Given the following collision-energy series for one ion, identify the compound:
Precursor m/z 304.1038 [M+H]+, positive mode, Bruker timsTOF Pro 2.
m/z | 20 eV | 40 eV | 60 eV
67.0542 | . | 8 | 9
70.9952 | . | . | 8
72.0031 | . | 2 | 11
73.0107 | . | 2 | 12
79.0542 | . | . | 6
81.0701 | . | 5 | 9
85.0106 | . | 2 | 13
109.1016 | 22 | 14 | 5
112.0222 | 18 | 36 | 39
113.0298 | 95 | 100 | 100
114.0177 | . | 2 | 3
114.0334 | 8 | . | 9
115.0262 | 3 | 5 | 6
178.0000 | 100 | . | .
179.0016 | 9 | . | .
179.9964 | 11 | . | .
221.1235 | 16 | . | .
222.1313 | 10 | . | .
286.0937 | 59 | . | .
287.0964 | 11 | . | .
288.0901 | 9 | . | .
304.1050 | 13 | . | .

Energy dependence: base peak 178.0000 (C5H8NO2S2+) at low CE -> 113.0298 (C5H7NS+) at high CE.
fragments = 286.0937 C13H20NO2S2+, 179.9964 C8H6NS2+, 178.0000 C5H8NO2S2+, 113.0298 C5H7NS+, 112.0222 C5H6NS+, 109.1016 C8H13+
formula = C13H21NO3S2
smiles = Cc1cnc(CS(=O)(=O)CC2(O)CCC(C)CC2)s1
